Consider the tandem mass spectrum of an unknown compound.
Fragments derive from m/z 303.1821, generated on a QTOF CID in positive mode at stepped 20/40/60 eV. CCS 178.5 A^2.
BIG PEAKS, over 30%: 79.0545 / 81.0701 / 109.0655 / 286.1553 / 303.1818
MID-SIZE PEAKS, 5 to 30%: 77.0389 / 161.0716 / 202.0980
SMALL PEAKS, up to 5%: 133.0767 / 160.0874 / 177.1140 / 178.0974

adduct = [M+H]+
formula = C16H22N4O2
smiles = C(N)(=O)c1cn[nH]c1C1CCCCN1C(=O)C#CC(C)(C)C
